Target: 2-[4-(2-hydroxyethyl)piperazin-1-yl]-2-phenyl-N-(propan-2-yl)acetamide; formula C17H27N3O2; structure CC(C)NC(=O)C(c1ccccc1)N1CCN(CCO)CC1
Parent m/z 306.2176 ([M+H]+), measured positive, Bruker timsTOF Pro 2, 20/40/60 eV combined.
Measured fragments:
LARGE (> 30 %): 219.150 [C13H19N2O+]	306.218 [C17H28N3O2+]. MEDIUM (5–30 %): 79.054 [C6H7+]	91.054 [C7H7+]	99.092 [C5H11N2+]	100.076 [C5H10NO+]	106.065 [C7H8N+]	148.113 [C10H14N+]. SMALL (≤ 5 %): 97.077 [C5H9N2+]	128.095 [C6H12N2O+]	129.103 [C6H13N2O+]	131.118 [C6H15N2O+]	146.097 [C10H12N+].
